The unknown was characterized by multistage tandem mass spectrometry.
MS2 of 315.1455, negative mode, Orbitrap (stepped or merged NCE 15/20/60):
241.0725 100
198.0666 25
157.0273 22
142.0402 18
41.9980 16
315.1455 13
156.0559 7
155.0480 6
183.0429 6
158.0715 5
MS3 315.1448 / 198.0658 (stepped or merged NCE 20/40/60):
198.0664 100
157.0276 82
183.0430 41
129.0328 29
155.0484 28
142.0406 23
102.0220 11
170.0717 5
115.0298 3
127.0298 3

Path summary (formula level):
C16H19N4O3-, minus C5H11NO2 gives C11H8N3O-
ADDUCT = [M-H]-
FORMULA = C16H20N4O3
SMILES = CC1Nc2cc(C#N)ccc2NC(=O)C1NC(=O)OC(C)(C)C
